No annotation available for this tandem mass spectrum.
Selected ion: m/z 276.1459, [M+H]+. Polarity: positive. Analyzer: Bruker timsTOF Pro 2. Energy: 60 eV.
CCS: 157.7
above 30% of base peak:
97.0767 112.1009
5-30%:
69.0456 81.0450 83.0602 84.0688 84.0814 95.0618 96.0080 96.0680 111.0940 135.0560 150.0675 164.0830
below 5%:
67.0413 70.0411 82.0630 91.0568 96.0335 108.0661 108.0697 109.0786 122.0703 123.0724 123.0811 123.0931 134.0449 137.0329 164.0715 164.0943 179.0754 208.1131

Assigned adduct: [M+H]+. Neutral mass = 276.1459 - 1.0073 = 275.1386 Da.
Accurate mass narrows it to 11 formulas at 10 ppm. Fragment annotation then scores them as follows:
C13H17N5O2 +1.4 ppm, 88%
C10H18FN5O3 -2.7 ppm, 88%
C11H22N3O3P -4.6 ppm, 79%
Rather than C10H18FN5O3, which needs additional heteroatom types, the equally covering C13H17N5O2 is selected (+1.4 ppm, RDBE 8).
Sub-formulas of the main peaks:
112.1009 C6H12N2+, loss of C7H6N3O2
111.0940 C6H11N2+, loss of C7H7N3O2
97.0767 C5H9N2+, loss of C8H9N3O2
96.0680 C5H8N2+, loss of C8H10N3O2
69.0456 C3H5N2+, loss of C10H13N3O2
Substructure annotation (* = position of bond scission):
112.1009 *C1CN(*)CCN1CC
111.0940 *C1CN(*)CCN1CC
97.0767 *CC(*)c1ncc[nH]1
96.0680 *CC(*)c1ncc[nH]1
Hence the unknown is CCN1CCN(C(=O)c2ccon2)CC1c1ncc[nH]1, corresponding to C13H17N5O2.
